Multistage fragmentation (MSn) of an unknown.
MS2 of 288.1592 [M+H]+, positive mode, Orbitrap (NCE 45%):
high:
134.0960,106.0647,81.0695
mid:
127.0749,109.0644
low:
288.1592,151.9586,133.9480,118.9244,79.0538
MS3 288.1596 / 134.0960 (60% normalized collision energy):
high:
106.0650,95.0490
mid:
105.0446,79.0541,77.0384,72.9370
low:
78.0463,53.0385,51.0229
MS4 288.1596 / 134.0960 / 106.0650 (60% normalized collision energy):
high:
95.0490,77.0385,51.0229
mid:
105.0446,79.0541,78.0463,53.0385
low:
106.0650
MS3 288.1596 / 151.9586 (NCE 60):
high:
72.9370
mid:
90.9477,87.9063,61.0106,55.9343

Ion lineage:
C17H22NO3+, minus C8H10O3 gives C9H12N+, minus C2H4 gives C7H8N+
1. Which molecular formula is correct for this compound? C17H21NO3
2. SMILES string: O=C(O)C1CCC(C(=O)N2CCCc3ccccc32)CC1
